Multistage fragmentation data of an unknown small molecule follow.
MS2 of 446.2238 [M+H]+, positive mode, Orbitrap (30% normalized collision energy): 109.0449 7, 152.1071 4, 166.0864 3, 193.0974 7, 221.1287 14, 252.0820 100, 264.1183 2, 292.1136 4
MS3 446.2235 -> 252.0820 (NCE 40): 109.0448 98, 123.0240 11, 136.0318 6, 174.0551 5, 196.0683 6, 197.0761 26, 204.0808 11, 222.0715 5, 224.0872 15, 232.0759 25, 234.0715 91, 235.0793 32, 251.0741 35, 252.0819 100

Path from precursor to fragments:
C27H29FN3O2+ -(C11H18N2O)-> C16H11FNO+
Question: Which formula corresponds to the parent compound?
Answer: C27H28FN3O2
Question: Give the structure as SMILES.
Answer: c1cccc2cc(C(=O)N3CCC4C(CCC(=O)N4C4CC4)C3)n(Cc3ccccc3F)c12
